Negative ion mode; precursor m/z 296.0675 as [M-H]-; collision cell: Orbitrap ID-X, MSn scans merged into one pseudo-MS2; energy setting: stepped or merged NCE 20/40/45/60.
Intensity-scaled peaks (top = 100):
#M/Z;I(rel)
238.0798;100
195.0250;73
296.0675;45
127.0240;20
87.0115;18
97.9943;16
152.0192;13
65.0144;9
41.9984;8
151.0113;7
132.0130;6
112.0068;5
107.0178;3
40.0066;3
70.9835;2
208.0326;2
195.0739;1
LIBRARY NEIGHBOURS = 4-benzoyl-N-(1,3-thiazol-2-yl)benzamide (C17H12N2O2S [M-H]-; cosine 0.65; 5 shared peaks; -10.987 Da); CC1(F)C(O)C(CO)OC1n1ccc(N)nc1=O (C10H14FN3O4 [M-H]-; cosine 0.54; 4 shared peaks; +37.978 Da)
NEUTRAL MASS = 297.0747
CANDIDATE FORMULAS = C13H13F2N3OS (+0.1 ppm), C12H15ClF3NO2 (+1.5 ppm), C9H16ClF4NO3 (-2.4 ppm), C10H11F4N3O3 (+3.8 ppm), C9H17Cl2N5O2 (-3.9 ppm); 22 CHNOPSFCl formulas within 5 ppm
FORMULA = C13H13F2N3OS
PRECURSOR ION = C13H12F2N3OS-
FRAGMENTS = 152.0192 C7H2F2N2-; 127.0240 C6H3F2N-; 97.9943 C3H2N2S-
DIAGNOSTIC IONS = 41.9984 = cyanate
SMILES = CCCNc1c(F)cc(C(=O)Nc2nccs2)cc1F
